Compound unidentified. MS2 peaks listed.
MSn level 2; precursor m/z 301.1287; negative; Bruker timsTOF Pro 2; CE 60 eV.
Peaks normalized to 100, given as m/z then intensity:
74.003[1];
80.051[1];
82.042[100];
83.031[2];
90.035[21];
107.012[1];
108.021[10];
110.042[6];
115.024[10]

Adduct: [M-H]-
Formula: C13H17F3N4O
Name: N-[1-(propan-2-yl)-1H-pyrazol-5-yl]-1-(trifluoromethyl)-3-azabicyclo[3.1.0]hexane-3-carboxamide
Smiles: N(C(=O)N1CC2CC2(C(F)(F)F)C1)c1ccnn1C(C)C
